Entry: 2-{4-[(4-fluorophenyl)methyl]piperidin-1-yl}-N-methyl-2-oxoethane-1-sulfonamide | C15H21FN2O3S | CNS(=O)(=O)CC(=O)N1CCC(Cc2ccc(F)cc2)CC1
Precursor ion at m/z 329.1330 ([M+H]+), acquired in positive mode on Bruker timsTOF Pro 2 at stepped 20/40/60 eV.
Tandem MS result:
# intense, >30%
109.045 [C7H6F+], 298.091 [C14H17FNO3S+]
# moderate, 5-30%
135.061 [C9H8F+], 192.119 [C12H15FN+], 206.134 [C13H17FN+], 220.114 [C13H15FNO+], 234.129 [C14H17FNO+], 300.090
